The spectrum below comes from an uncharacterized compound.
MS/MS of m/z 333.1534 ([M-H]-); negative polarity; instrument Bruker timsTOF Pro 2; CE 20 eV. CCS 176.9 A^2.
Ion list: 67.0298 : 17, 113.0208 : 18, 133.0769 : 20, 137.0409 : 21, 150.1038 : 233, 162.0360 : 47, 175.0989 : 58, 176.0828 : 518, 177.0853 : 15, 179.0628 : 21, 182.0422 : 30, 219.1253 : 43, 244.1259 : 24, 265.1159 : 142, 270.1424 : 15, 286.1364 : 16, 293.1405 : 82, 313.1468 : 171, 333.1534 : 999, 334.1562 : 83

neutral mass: 334.1605
precursor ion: C17H19F2N4O-
formula: C17H20F2N4O
groups: urea, benzene ring, piperidine, pyrazole, aryl fluoride
smiles: c1(F)cccc(C(C)NC(=O)N2CCCCC2c2cn[nH]c2)c1F
